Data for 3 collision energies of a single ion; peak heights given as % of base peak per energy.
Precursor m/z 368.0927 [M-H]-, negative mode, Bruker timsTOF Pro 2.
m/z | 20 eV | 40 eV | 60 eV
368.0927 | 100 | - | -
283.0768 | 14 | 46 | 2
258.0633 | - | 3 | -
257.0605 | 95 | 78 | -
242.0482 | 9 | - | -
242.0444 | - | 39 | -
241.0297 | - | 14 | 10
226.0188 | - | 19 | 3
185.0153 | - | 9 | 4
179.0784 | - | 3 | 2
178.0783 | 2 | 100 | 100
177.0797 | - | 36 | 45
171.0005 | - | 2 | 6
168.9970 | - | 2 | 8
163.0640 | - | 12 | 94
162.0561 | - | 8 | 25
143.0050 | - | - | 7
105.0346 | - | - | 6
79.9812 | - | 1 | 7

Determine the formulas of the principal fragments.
283.0768 C12H15N2O4S-; 257.0605 C10H13N2O4S-; 241.0297 C9H9N2O4S-; 226.0188 C9H8NO4S-; 177.0797 C10H11NO2-; 163.0640 C9H9NO2-; 162.0561 C9H8NO2-
Composition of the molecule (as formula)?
C15H19N3O6S
Best-matching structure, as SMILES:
COc1ccc(S(=O)(=O)NC2CC(=O)N(C)C2=O)cc1C(=O)N(C)C
Known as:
2-methoxy-N,N-dimethyl-5-[(1-methyl-2,5-dioxopyrrolidin-3-yl)sulfamoyl]benzamide
